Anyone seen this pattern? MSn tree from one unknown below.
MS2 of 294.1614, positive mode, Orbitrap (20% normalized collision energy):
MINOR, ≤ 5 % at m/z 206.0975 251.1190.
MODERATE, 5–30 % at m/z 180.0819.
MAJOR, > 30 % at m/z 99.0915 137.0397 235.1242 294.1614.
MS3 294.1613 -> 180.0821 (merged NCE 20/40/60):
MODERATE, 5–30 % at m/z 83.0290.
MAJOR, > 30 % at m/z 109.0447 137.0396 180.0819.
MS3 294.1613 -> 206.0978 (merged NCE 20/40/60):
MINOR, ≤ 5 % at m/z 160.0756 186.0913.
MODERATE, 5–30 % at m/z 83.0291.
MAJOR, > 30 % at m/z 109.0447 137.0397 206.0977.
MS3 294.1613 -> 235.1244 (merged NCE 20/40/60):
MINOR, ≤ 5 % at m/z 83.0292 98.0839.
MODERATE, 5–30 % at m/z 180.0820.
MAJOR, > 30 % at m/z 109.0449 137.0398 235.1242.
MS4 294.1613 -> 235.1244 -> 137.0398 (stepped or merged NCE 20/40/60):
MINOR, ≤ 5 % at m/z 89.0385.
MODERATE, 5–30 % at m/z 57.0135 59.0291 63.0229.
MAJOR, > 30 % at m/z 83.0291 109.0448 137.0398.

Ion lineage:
C15H21FN3O2+ -(C5H10N2O)-> C10H11FNO+
C15H21FN3O2+ -(C3H8N2O)-> C12H13FNO+
C15H21FN3O2+ -(C2H5NO)-> C13H16FN2O+ -(C5H10N2)-> C8H6FO+
adduct: [M+H]+
formula: C15H20FN3O2
smiles: CNC(=O)CN1CCN(C(=O)c2cc(C)ccc2F)CC1
